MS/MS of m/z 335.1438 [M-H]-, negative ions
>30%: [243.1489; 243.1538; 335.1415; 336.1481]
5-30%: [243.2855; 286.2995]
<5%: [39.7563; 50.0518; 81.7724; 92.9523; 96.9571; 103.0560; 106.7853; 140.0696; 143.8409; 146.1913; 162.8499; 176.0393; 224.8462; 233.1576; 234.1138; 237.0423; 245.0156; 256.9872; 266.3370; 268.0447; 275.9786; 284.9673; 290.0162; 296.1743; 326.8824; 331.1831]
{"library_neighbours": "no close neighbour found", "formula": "C17H24N2O3S", "fragments": "243.1489 C15H19N2O-; 103.0560 C8H7-", "groups": "amide; aniline nitrogen; sulfonamide; benzene ring", "smiles": "CC(C)=C(C)CC(=O)Nc1ccc(C)c(N2CCCS2(=O)=O)c1", "instrument": "Bruker timsTOF Pro 2", "collision_energy": "20/40/60 eV combined", "ccs": "207.2"}
